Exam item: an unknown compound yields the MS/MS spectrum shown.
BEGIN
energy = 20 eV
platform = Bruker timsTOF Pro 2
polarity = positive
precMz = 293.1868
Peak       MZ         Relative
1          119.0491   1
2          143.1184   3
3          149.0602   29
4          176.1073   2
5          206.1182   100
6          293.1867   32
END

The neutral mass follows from [M+H]+ as 293.1868 - 1.0073 = 292.1795 Da.
Neutral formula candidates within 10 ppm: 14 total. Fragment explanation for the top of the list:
C16H24N2O3 +2.8 ppm, 99%
C10H25N6O2P +6.4 ppm, 76%
C9H21FN8O2 +8.1 ppm, 79%
C11H22F2N6O -9.6 ppm, 4%
Taking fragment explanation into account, C16H24N2O3 ranks highest (+2.8 ppm; RDBE 6).
The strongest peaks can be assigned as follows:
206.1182 C12H16NO2+, loss of C4H9NO
149.0602 C9H9O2+, loss of C7H16N2O
143.1184 C7H15N2O+, loss of C9H10O2
Substructure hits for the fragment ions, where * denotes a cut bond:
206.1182 *CN(CC)Cc1cccc(C(=O)OC)c1
149.0602 *Cc1cccc(C(=O)OC)c1
143.1184 *N(CC)CC(=O)NC(C)C
Assigned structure CCN(CC(=O)NC(C)C)Cc1cccc(C(=O)OC)c1; molecular formula C16H24N2O3.
